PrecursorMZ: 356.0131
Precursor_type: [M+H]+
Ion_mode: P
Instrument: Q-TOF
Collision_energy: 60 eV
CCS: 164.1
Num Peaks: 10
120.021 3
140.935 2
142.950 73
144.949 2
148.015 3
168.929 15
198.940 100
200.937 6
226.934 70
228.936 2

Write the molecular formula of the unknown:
C14H14BrNO5
Structure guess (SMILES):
O=C(O)C1CCCN(C(=O)c2cc3c(cc2Br)OCO3)C1
